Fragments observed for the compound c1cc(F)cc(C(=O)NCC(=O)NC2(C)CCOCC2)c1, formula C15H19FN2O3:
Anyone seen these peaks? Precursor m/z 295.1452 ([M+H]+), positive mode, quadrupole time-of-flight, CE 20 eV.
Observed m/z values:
[81.0708,31] = C6H9+
[99.0814,38] = C6H11O+
[116.1076,39] = C6H14NO+
[123.0247,190] = C7H4FO+
[152.0508,331] = C8H7FNO+
[180.0455,999] = C9H7FNO2+
[197.0732,123] = C9H10FN2O2+
